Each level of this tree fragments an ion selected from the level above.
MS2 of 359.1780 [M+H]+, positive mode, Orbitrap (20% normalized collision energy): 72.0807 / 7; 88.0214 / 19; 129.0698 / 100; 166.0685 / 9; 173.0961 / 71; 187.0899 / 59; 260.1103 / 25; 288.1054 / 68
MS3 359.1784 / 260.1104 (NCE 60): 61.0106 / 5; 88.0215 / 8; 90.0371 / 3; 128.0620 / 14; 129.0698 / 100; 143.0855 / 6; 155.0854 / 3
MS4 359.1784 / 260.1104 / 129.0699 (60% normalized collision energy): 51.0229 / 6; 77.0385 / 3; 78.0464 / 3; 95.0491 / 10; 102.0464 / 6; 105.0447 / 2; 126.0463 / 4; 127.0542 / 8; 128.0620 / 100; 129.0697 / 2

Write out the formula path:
C20H27N2O2S+, minus C5H9NO gives C15H18NOS+, minus C5H9NOS gives C10H9+
Assigned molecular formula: C20H26N2O2S
Write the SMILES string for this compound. O=C(C1CSCN1C(=O)CC1CCc2ccccc2C1)N1CCCC1
